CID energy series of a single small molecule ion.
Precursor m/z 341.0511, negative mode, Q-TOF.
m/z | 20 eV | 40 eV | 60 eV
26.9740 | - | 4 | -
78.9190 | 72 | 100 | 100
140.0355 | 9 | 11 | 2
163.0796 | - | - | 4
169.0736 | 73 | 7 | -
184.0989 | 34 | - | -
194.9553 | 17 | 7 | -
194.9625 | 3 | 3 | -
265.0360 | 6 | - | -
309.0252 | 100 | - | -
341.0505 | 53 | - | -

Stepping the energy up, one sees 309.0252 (C13H14BrN2O2-) lose its lead to 78.9190 (Br-).
Q: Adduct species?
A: [M-H]-
Q: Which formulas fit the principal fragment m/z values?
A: 309.0252 C13H14BrN2O2-; 194.9553 C7H4BrN2-; 184.0989 C9H14NO3-; 169.0736 C8H11NO3-; 78.9190 Br-
Q: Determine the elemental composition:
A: C14H19BrN2O3
Q: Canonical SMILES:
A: CCC(CC)C(NC(=O)c1ccncc1Br)C(=O)OC
